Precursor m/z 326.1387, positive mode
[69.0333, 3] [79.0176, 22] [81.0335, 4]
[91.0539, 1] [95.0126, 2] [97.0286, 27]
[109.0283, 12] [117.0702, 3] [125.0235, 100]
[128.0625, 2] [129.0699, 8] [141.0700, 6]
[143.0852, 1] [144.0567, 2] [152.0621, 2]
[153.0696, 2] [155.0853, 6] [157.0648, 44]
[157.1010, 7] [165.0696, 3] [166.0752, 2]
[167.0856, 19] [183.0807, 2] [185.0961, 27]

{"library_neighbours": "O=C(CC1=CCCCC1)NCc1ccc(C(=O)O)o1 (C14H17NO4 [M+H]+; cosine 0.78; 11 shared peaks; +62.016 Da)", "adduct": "[M+H]+", "formula": "C19H19NO4", "precursor_ion": "C19H20NO4+", "groups": "carboxylic acid; amide; benzene ring; furan", "smiles": "O=C(O)c1ccc(CNC(=O)C2CC23CCCc2ccccc23)o1", "instrument": "Bruker timsTOF Pro 2", "collision_energy": "40 eV", "ccs": "173.8"}
